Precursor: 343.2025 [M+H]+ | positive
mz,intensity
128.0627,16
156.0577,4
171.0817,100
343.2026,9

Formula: C20H26N2O3
Precursor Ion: C20H27N2O3+
Smiles: CNC(=O)CC1(O)CCCN(Cc2ccc3cc(OC)ccc3c2)C1
Instrument: Bruker timsTOF Pro 2
Collision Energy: 20/40/60 eV combined
Ccs: 187.0
